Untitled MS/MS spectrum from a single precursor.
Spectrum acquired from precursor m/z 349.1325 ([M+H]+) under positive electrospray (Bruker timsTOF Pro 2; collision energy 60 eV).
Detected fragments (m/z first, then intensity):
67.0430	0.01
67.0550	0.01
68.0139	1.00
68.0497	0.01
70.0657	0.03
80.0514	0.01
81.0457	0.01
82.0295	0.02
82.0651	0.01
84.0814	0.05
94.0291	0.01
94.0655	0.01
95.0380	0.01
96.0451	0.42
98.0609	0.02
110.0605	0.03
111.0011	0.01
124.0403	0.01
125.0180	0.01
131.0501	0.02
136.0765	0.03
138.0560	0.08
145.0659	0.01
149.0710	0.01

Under [M+H]+, neutral M equals 349.1325 - 1.0073 = 348.1252 Da.
formula_candidates=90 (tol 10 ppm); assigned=C18H21ClN2O3; error=+3.3 ppm; rdbe=9
Fragment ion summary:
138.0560 C7H8NO2+, loss of C11H14ClNO
96.0451 C5H6NO+, loss of C13H16ClNO2
84.0814 C5H10N+, loss of C13H12ClNO3; tetrahydropyridinium (piperidine type)
70.0657 C4H8N+, loss of C14H14ClNO3
68.0139 C3H2NO+, loss of C15H20ClNO2
Fragment-to-structure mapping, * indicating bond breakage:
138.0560 *C(=O)c1c(CC)noc1C
84.0814 *C1CCN(*)CC1
Formula C18H21ClN2O3 - structure CCc1noc(C)c1C(=O)N1CCC(Oc2ccccc2Cl)CC1.
